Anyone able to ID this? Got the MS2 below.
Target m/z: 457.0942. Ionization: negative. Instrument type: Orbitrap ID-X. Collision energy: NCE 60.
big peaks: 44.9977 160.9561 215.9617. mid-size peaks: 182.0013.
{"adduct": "[M+HCOO]-", "formula": "C19H22Cl2N2O4", "groups": "amide; tertiary amine; benzene ring; morpholine; furan; aryl chloride", "name": "3,5-dichloro-4-ethoxy-N-[2-(furan-2-yl)-2-(morpholin-4-yl)ethyl]benzamide", "smiles": "CCOc1c(Cl)cc(C(=O)NCC(c2ccco2)N2CCOCC2)cc1Cl"}
